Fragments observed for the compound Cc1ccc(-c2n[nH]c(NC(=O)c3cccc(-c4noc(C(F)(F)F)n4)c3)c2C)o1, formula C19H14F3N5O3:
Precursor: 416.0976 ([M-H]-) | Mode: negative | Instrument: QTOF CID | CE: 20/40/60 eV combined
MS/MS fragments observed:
mz,intensity
136.997,57
158.036,6
160.052,15
202.062,43
302.105,6
416.098,100
